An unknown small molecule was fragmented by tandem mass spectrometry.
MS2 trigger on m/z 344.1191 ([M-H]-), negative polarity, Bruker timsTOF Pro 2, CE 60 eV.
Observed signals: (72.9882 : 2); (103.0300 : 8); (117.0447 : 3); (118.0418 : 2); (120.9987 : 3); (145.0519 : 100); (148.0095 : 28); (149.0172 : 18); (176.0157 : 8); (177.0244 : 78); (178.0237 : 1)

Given [M-H]-, one obtains M = 344.1191 + 1.0073 = 345.1264 Da.
Formula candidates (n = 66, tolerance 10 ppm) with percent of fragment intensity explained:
C16H19N5O2S +1.2 ppm, 100%
C13H20FN5O3S -2.1 ppm, 100%
C14H24N3O3PS -3.5 ppm, 100%
C11H20ClN9S +3.7 ppm, 100%
Coverage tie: C16H19N5O2S and C11H20ClN9S. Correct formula C16H19N5O2S, mass error +1.2 ppm, RDBE 10.
Reading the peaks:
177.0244 C7H5N4S-, loss of C9H13NO2
145.0519 C7H5N4-, loss of C9H13NO2S
Fragment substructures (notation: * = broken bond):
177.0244 *Sc1n[nH]c(-c2ccccn2)n1
145.0519 *c1n[nH]c(-c2ccccn2)n1
So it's O=C1C(Sc2n[nH]c(-c3ccccn3)n2)CCN1C1CCOCC1, which fits C16H19N5O2S.
